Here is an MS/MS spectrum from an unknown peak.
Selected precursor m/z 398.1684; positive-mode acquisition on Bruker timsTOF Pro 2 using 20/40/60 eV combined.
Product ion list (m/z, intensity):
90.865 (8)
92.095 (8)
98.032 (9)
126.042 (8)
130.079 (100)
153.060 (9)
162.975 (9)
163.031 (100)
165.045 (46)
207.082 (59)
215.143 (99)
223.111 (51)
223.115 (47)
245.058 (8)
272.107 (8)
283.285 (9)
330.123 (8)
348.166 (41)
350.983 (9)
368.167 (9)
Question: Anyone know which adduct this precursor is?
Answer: [M+H]+
Question: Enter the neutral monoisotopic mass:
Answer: 397.1613
Question: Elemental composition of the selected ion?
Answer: C19H23F3N3O3+
Question: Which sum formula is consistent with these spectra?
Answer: C19H22F3N3O3
Question: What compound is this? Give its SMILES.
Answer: O=C(NC1CCN(C(=O)C2CC(=O)N(CC(F)(F)F)C2)CC1)c1ccccc1
